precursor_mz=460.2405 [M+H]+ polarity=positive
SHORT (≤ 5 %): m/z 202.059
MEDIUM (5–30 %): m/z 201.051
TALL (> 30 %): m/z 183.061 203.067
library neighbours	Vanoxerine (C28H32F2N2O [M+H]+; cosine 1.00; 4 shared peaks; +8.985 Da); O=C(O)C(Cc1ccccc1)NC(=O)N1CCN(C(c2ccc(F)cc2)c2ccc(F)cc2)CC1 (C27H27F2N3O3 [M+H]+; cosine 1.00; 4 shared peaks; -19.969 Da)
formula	C25H31F2N3O3
smiles	CCC(C)C(NC(=O)N1CCN(C(c2ccc(F)cc2)c2ccc(F)cc2)CC1)C(=O)OC
name	C25H31F2N3O3
instrument	Orbitrap ID-X
collision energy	NCE 60
